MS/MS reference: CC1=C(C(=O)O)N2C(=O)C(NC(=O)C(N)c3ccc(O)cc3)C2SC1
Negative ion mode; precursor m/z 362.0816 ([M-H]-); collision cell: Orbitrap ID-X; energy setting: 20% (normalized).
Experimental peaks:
<peaks>
{205.0608, 100.0}
{249.0328, 61.6} (C11H9N2O3S-)
{284.1023, 53.6}
</peaks>
